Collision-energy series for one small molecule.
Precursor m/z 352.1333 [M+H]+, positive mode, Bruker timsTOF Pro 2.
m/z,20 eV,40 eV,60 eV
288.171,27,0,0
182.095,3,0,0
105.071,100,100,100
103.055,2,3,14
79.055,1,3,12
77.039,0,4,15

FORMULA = C16H21N3O4S
SMILES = Cc1cccc(CS(=O)(=O)N2CC(C)OC(c3nc(C)no3)C2)c1
NAME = (2R,6R)-2-methyl-6-(3-methyl-1,2,4-oxadiazol-5-yl)-4-[(3-methylphenyl)methanesulfonyl]morpholine
